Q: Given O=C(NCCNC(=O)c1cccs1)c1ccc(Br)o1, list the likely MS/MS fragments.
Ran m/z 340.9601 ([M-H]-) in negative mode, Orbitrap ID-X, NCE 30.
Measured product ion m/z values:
m/z        RA
41.9983    100
78.9187    71
82.9960    5
195.0236   8
